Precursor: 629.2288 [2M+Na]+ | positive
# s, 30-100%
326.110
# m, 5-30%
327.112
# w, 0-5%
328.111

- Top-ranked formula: C13H16F3N3O2
- MS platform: Bruker timsTOF Pro 2
- CE: 20 eV
- CCS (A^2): 235.6
